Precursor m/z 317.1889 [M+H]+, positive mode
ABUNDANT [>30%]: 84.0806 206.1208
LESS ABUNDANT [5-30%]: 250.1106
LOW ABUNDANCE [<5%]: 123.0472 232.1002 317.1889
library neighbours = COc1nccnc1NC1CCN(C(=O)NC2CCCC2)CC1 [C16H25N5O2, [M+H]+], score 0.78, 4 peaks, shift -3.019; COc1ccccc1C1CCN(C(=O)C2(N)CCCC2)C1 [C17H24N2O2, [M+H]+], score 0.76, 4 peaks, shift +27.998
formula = C15H28N2O3S
fragments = 232.1002 C10H18NO3S+, 206.1208 C9H20NO2S+, 123.0472 C4H11O2S+, 84.0806 C5H10N+
smiles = CC(C)CS(=O)(=O)C1CCN(C(=O)NC2CCCC2)CC1
instrument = Orbitrap ID-X
collision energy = 30% (normalized)
